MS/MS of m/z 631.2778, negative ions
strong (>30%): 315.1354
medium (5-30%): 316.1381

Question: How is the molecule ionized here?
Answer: [2M-H]-
Question: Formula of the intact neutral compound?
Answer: C17H20N2O4
Question: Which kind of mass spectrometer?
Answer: Bruker timsTOF Pro 2
Question: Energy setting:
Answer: 20 eV
Question: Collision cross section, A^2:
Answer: 248.3
